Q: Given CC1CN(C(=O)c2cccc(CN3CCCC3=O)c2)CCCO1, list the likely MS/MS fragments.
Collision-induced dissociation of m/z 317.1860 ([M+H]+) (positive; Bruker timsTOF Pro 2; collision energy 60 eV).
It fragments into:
70.0654 : 99 "C4H8N+"
91.0549 : 999 "C7H7+"
98.0608 : 366 "C5H8NO+"
106.0658 : 62 "C7H8N+"
117.0580 : 55 "C8H7N+"
118.0657 : 98 "C8H8N+"
119.0499 : 869 "C8H7O+"
129.0698 : 53 "C10H9+"
130.0662 : 66 "C9H8N+"
131.0734 : 83 "C9H9N+"
146.0968 : 50 "C10H12N+"
174.0920 : 60 "C11H12NO+"
Ion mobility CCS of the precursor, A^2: 174.6
